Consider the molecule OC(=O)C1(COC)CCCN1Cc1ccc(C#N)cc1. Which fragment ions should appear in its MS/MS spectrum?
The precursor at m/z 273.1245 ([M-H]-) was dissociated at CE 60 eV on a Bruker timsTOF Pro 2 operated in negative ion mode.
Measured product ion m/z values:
(102.036, 1000) [C7H4N-] (115.042, 227) [C8H5N-] (116.050, 165) [C8H6N-]
Collision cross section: 167.5
